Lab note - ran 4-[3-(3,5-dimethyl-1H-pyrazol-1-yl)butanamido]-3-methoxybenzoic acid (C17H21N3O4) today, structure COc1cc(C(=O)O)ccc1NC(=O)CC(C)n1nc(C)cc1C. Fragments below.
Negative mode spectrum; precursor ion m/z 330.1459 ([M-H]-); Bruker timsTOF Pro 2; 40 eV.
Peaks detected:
95.061 999
107.036 351
134.024 241
175.062 76
152.035 37
Collision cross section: 212.0
